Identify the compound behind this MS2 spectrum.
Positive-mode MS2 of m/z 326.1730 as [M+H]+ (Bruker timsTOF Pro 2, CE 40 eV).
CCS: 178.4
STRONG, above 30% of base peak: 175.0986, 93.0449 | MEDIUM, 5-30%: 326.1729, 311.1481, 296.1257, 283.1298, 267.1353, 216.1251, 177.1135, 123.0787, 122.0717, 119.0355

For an [M+H]+ ion, the uncharged species has mass 326.1730 - 1.0073 = 325.1657 Da.
Tolerance 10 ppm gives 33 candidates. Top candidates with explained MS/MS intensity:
C13H20FN7O2 -1.6 ppm, 100%
C16H19N7O +1.9 ppm, 100%
C14H24N5O2P -3.2 ppm, 94%
C15H24ClN5O -3.7 ppm, 90%
C15H23N3O5 +6.0 ppm, 93%
Candidate C16H19N7O preferred (+1.9 ppm, RDBE 11); candidates such as C13H20FN7O2 achieve the same coverage only with more heteroatom kinds.
Candidate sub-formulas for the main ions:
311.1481 C15H17N7O+, loss of a methyl radical (CH3)
296.1257 C14H14N7O+, loss of C2H6
216.1251 C11H14N5+, loss of C5H6N2O
177.1135 C9H13N4+, loss of C7H7N3O
175.0986 C9H11N4+, loss of C7H9N3O
122.0717 C6H8N3+, loss of C10H12N4O
119.0355 C5H3N4+, loss of C11H17N3O
93.0449 C5H5N2+, loss of C11H15N5O
So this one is 7-tert-butyl-N-methyl-N-[(pyrazin-2-yl)methyl]-[1,2,4]triazolo[1,5-a]pyrimidine-5-carboxamide, C16H19N7O, with SMILES CN(Cc1cnccn1)C(=O)c1cc(C(C)(C)C)n2ncnc2n1.
